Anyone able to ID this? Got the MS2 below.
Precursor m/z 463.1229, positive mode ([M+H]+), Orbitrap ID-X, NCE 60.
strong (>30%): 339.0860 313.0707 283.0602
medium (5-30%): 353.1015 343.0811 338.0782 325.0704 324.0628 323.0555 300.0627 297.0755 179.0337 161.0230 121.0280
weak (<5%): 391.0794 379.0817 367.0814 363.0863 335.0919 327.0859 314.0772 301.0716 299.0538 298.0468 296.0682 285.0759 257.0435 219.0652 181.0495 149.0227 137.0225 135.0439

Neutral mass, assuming [M+H]+: 463.1229 - 1.0073 = 462.1156 Da.
There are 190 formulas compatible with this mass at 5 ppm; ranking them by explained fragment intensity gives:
C22H22O11 -1.3 ppm, 92%
C22H21F3N4S2 -0.8 ppm, 90%
C16H15FN10O6 -0.8 ppm, 90%
C12H19F5N10S2 +0.1 ppm, 89%
Candidate C22H22O11 preferred (-1.3 ppm, RDBE 12); candidates such as C22H21F3N4S2 achieve the same coverage only with more heteroatom kinds.
MS2 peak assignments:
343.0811 C18H15O7+, loss of C4H8O4
339.0860 C19H15O6+, loss of C3H8O5
324.0628 C18H12O6+, loss of C4H11O5
313.0707 C17H13O6+, loss of C5H10O5
283.0602 C16H11O5+, loss of a hexose (C6H12O6)
Proposed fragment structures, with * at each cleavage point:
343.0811 *C(O)C(*)c1c(OC)cc2oc(-c3ccc(O)c(O)c3)cc(=O)c2c1O
313.0707 *C(*)c1c(OC)cc2oc(-c3ccc(O)c(O)c3)cc(=O)c2c1O
Compound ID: Swertiajaponin; molecular formula C22H22O11; SMILES OC1C(O)C(CO)OC(c2c(OC)cc3oc(-c4ccc(O)c(O)c4)cc(=O)c3c2O)C1O
Stereo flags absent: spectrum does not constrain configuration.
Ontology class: Flavonoids
